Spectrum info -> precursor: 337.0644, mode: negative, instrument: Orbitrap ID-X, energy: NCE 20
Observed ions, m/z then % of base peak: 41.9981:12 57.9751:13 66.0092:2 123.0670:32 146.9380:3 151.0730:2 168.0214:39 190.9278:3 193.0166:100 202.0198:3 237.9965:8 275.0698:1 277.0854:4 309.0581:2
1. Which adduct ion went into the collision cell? [M-H]-
2. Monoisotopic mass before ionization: 338.0717
3. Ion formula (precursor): C13H14ClN6OS-
4. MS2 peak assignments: 168.0214 C8H7ClNO-, 57.9751 CNS-, 41.9981 CNO-
5. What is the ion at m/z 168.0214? C8H7ClNO-
6. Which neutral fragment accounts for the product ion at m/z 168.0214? C5H7N5S
7. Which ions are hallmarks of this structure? 41.9981 = cyanate
8. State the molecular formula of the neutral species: C13H15ClN6OS
9. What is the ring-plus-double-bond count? 9
10. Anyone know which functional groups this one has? amide, aniline nitrogen, benzene ring, aryl chloride
11. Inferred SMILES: C(CC)n1nnc(NC(=S)NC(=O)c2ccc(C)cc2Cl)n1
